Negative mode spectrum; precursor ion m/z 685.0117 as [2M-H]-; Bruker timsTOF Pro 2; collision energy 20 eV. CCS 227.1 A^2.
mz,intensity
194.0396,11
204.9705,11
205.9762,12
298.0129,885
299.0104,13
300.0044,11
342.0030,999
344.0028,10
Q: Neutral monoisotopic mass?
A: 343.0093
Q: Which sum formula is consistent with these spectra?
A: C11H12ClF2NO5S
Q: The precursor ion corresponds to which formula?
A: C22H23Cl2F4N2O10S2-
Q: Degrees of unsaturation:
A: 5
Q: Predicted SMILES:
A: COc1c(C(=O)O)cc(Cl)cc1S(=O)(=O)N(C)CC(F)F
